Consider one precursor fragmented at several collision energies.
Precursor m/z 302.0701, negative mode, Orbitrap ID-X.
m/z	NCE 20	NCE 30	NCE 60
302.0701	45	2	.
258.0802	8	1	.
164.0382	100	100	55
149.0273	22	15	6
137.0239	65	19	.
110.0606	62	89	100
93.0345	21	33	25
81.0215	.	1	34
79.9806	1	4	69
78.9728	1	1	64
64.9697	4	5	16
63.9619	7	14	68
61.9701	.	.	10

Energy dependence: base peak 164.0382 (C5H10NO3S-) at low CE -> 110.0606 (C6H8NO-) at high CE.
Q: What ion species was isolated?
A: [M-H]-
Q: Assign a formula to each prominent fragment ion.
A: 164.0382 C5H10NO3S-, 149.0273 C5H9O3S-, 137.0239 C7H5O3-, 110.0606 C6H8NO-, 93.0345 C6H5O-, 79.9806 H2NO2S-, 78.9728 HNO2S-, 64.9697 HO2S-
Q: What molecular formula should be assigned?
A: C12H17NO6S
Q: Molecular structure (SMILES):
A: Cc1oc(CNS(=O)(=O)CC2CCCO2)cc1C(=O)O
